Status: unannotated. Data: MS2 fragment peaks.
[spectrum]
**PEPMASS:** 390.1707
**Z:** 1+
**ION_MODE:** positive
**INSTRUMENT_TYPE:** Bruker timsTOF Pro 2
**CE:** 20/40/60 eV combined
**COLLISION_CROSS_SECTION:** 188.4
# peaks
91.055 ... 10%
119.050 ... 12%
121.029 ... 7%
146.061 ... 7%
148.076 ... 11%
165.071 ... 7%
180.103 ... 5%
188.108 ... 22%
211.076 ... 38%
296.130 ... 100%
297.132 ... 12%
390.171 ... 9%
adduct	[M+H]+
neutral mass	389.1627
precursor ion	C24H24NO4+
diagnostic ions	91.055 = benzyl/tropylium
formula	C24H23NO4
rdbe	14
groups	amide, benzene ring
smiles	CN(CC1COc2ccccc2O1)C(=O)c1ccccc1COc1ccccc1
name	N-[(2,3-dihydro-1,4-benzodioxin-2-yl)methyl]-N-methyl-2-(phenoxymethyl)benzamide
